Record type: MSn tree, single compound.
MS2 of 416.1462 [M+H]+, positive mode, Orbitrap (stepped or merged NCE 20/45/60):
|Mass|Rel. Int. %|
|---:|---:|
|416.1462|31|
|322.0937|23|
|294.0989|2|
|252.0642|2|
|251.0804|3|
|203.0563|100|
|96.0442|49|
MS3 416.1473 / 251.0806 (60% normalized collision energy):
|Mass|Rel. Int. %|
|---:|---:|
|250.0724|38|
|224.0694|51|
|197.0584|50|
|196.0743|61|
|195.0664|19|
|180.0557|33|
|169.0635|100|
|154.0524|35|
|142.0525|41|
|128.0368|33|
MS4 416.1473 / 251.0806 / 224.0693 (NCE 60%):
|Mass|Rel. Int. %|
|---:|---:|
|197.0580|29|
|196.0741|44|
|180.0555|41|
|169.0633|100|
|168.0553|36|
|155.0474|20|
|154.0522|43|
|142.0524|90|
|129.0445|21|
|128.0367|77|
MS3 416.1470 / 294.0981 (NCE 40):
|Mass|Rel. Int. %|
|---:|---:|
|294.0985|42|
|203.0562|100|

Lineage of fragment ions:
C21H18N7O3+, minus C6H6N2O gives C15H12N5O2+
FORMULA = C21H17N7O3
SMILES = Cc1c(C(=O)Nc2cccc(C(=O)Nc3ccncc3)c2)cnn1-c1ccc(=O)[nH]n1
